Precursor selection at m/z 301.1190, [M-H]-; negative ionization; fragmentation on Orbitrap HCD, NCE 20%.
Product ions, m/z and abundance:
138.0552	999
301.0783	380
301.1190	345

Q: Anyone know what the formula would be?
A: C16H18N2O4
